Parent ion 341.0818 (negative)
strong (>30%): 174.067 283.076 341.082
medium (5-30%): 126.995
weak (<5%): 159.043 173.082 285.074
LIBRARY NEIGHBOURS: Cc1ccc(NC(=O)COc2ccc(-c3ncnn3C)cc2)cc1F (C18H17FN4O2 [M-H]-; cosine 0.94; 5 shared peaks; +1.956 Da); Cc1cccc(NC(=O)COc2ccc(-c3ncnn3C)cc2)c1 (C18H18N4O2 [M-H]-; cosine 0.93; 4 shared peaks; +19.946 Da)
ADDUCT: [M-H]-
NEUTRAL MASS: 342.0884
FORMULA: C17H15ClN4O2
PRECURSOR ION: C17H14ClN4O2-
FRAGMENTS: 283.076 C15H12ClN4-; 174.067 C9H8N3O-
SMILES: Cn1ncnc1-c1ccc(OCC(=O)Nc2cccc(Cl)c2)cc1
INSTRUMENT: Bruker timsTOF Pro 2
COLLISION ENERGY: 20 eV
CCS: 184.0
